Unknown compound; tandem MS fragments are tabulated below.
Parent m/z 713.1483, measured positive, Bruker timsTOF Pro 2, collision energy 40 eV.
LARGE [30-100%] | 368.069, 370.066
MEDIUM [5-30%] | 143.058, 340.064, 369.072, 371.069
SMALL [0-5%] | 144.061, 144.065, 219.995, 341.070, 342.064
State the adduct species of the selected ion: [2M+Na]+
Formula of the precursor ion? C32H26Cl2F2N10NaO2+
What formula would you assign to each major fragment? 143.058 C7H8N2Na+
Label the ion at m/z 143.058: C7H8N2Na+
Which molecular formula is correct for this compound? C16H13ClFN5O
Key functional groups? amide; benzene ring; pyridine; aryl fluoride; aryl chloride
Suggested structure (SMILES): CN(Cc1ccccn1)C(=O)c1cn(-c2cccc(Cl)c2F)nn1
